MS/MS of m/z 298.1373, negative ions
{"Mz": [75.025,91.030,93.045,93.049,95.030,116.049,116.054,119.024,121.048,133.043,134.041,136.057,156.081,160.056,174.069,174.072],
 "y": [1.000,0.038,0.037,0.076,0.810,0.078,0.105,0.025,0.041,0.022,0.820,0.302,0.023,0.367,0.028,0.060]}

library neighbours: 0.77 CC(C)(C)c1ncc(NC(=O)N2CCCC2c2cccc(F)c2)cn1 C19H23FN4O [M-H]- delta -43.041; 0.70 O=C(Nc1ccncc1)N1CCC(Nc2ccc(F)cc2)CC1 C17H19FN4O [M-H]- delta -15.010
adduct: [M-H]-
candidate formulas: C7H19F2N9S (-2.1 ppm), C11H20F3N3O3 (-3.7 ppm), C17H18FN3O (+4.0 ppm); 26 CHNOPSFCl formulas within 10 ppm
formula: C17H18FN3O
smiles: O=C(Nc1cccnc1)N1CC(C)CC1c1cccc(F)c1
instrument: Bruker timsTOF Pro 2
collision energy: 60 eV
ccs: 174.9
